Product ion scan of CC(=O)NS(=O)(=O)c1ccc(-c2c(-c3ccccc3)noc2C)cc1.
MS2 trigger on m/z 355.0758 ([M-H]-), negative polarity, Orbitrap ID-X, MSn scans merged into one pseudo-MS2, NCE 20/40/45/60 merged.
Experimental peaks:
65.0396|2.2
91.0553|2.5
93.0346|10.0
116.0506|2.3
117.0347|14.2
118.0662|9.8
119.0502|100.0
130.0298|38.4
131.0377|3.0
144.0455|24.0
145.0532|25.0
173.0482|58.7
192.0818|27.8
206.0282|4.6
206.0850|2.8
207.0689|56.1
208.0767|7.8
234.0231|3.9
234.0924|45.6
355.0757|22.8
